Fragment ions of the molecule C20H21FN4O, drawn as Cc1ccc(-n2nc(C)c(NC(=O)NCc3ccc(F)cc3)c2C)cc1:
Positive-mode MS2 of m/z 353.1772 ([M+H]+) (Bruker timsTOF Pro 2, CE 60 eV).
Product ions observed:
# medium, 5 to 30%
79.0547 95.0608 106.0655 107.0727 118.0653 143.0735 157.0785 159.0928 169.0765 170.0845 184.0886 213.0904
# large, over 30%
91.0546 109.0453 132.0814
Collision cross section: 192.3
